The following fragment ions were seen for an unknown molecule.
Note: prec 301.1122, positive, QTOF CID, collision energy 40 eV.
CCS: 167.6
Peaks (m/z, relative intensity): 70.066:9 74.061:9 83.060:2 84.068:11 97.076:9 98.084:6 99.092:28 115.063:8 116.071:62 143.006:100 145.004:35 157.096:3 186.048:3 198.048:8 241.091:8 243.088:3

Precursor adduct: [M+H]+. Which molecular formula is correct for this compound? C14H18ClFN2O2. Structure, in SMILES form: O=C(O)CCN1CCN(Cc2c(F)cccc2Cl)CC1.
